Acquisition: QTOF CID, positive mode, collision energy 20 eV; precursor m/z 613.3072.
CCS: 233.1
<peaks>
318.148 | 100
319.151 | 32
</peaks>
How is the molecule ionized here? [2M+Na]+
Molecular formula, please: C16H22FNO3
